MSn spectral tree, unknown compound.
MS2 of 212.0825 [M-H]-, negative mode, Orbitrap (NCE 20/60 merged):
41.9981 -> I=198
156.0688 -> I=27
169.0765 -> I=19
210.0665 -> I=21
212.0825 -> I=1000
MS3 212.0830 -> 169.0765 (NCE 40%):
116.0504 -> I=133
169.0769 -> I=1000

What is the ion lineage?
C12H10N3O- -(CHNO)-> C11H9N2-
FORMULA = C12H11N3O
SMILES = O=C1NCCc2[nH]c(-c3ccncc3)cc21
